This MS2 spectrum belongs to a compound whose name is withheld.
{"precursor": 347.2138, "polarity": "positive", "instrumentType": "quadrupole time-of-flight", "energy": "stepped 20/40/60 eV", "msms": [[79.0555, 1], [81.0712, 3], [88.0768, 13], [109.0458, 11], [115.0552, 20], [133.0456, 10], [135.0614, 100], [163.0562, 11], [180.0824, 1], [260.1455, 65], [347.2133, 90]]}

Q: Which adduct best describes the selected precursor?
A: [M+H]+
Q: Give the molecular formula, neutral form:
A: C20H27FN2O2
Q: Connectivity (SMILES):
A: O=C(NCC1(N2CCOCC2)CCCC1)C1(c2ccc(F)cc2)CC1
